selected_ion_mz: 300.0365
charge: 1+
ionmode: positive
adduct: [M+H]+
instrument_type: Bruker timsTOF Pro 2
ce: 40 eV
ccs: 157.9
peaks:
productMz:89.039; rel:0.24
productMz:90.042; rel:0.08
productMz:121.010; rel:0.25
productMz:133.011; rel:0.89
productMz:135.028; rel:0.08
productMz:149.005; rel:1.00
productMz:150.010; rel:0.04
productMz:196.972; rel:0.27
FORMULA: C12H13NO4S2
SMILES: CC(C(=O)O)N(C)S(=O)(=O)c1csc2ccccc12
